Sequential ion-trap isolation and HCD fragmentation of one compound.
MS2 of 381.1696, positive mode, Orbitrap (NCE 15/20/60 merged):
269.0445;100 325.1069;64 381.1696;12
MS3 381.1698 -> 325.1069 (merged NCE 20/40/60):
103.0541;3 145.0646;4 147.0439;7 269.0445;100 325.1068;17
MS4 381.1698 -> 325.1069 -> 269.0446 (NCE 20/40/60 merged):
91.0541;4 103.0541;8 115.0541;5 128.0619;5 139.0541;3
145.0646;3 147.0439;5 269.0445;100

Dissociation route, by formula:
C23H25O5+ -(C4H8)-> C19H17O5+ -(C4H8)-> C15H9O5+
Adduct: [M+H]+
Formula: C23H24O5
Class: Organoheterocyclic compounds > Benzopyrans
Np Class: Shikimates and Phenylpropanoids > Xanthones > Plant xanthones
Smiles: CC(C)=CCc1c(O)c(CC=C(C)C)c2oc3c(O)cccc3c(=O)c2c1O
Name: 8-Desoxygartanin
Main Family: Clusiaceae
